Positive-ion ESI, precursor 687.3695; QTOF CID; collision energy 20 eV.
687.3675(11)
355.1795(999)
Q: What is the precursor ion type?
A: [2M+Na]+
Q: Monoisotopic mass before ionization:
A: 332.1900
Q: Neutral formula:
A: C19H25FN2O2
Q: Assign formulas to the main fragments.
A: 355.1795 C19H25FN2NaO2+
Q: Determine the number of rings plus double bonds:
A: 8
